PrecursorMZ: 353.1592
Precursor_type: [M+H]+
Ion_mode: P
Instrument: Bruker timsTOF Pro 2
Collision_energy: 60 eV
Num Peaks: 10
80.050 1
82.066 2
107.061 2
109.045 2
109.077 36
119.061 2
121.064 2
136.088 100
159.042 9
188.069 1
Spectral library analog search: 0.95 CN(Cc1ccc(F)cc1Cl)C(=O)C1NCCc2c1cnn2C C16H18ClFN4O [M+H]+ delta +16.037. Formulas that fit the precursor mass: C17H19F3N4O (+2.4 ppm), C15H24N6S2 (+4.4 ppm), C16H29FO3S2 (-6.5 ppm), C17H25ClN4S (+8.7 ppm); 59 CHNOPSFCl formulas within 10 ppm. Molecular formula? C17H19F3N4O. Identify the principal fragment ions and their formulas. 159.042 C8H6F3+. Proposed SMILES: Cn1ncc2c1CCNC2C(=O)N(C)Cc1cccc(C(F)(F)F)c1.
